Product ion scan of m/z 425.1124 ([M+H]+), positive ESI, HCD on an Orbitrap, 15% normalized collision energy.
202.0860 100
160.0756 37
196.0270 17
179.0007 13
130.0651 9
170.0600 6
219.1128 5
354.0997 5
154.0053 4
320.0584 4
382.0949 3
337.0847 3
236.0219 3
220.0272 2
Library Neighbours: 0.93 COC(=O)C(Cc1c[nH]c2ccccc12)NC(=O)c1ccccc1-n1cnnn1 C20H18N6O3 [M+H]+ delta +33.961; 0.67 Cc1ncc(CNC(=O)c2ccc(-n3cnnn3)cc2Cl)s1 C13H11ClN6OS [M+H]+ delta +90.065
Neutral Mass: 424.1051
Formula: C20H17ClN6O3
Precursor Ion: C20H18ClN6O3+
Diagnostic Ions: 130.0651 = indolylmethyl (quinolinium)
Groups: ester; amide; methoxy; benzene ring; indole; aryl chloride
Smiles: COC(=O)C(Cc1c[nH]c2ccccc12)NC(=O)c1ccc(Cl)cc1-n1cnnn1
